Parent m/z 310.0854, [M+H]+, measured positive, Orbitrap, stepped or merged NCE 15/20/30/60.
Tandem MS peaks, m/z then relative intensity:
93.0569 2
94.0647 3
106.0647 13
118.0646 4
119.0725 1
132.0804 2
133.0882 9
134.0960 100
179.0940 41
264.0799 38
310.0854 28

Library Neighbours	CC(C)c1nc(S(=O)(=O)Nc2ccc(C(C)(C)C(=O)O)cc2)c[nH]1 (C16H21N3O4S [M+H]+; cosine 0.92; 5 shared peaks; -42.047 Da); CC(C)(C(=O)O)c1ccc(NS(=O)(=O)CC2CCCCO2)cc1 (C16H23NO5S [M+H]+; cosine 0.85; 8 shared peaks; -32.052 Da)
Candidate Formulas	C13H15N3O4S (-0.7 ppm), C11H9F2N7O2 (-1.5 ppm), C8H16ClN7O2S (+2.1 ppm), C8H18F2NO7P (-2.5 ppm); 28 CHNOPSFCl formulas within 5 ppm
Formula	C13H15N3O4S
Fragments	264.0799 C12H14N3O2S+, 179.0940 C10H13NO2+, 134.0960 C9H12N+, 133.0882 C9H11N+, 118.0646 C8H8N+, 94.0647 C6H8N+
Groups	carboxylic acid, aniline nitrogen, sulfonamide, benzene ring, imidazole
Smiles	CC(C)(C(=O)O)c1ccc(NS(=O)(=O)c2cnc[nH]2)cc1
